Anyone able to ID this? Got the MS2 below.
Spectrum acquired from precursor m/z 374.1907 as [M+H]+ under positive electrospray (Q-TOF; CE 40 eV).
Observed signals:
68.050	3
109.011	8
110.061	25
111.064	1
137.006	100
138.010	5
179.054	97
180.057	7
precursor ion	C20H28N3O2S+
formula	C20H27N3O2S
name	1-[(3,5-dimethyl-1,2-oxazol-4-yl)methyl]-4-[4-(propan-2-ylsulfanyl)benzoyl]piperazine
smiles	Cc1noc(C)c1CN1CCN(C(=O)c2ccc(SC(C)C)cc2)CC1
